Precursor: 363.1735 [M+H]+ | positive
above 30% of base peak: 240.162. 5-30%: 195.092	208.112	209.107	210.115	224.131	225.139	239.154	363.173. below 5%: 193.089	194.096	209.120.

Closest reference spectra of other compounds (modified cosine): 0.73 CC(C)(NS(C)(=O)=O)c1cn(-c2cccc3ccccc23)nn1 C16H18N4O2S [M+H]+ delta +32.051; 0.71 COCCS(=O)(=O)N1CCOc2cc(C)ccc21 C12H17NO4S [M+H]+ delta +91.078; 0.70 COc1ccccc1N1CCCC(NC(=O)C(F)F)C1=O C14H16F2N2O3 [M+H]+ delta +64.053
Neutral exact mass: 362.1664
Formula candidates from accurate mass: C19H26N2O3S (-0.5 ppm), C10H26N4O10 (+3.7 ppm), C12H23FN8O2S (+3.7 ppm), C14H21F3N6O2 (-4.4 ppm); 37 CHNOPSFCl formulas within 5 ppm
What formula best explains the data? C19H26N2O3S
SMILES: Cc1cc(-c2cc(C)c(NCCCS(=O)(=O)O)c(C)c2)cc(C)c1N
Any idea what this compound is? TMB-PS
Instrument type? Orbitrap ID-X, MSn scans merged into one pseudo-MS2
Collision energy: stepped or merged NCE 20/30/40/60
